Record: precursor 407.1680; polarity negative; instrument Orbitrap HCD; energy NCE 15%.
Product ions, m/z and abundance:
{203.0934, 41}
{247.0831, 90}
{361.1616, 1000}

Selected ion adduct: [M+HCOO]-
Monoisotopic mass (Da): 362.1703
Formulas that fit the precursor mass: C21H24F2O3 (+1.2 ppm), C16H22N6O4 (-1.3 ppm), C18H25F3O4 (-1.9 ppm), C9H27FN8O2S2 (+4.3 ppm); 36 CHNOPSFCl formulas within 5 ppm
Molecular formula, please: C16H22N6O4
What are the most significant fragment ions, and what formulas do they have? 361.1616 C16H21N6O4-; 247.0831 C11H11N4O3-; 203.0934 C10H11N4O-
Chemical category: Amino acids, peptides, and analogues
What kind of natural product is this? Amino acids and Peptides / Small peptides / Tripeptides
Identify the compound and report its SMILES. NC(=O)C1CCCN1C(=O)C(Cc1cnc[nH]1)NC(=O)C1CCC(=O)N1
What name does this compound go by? protirelin
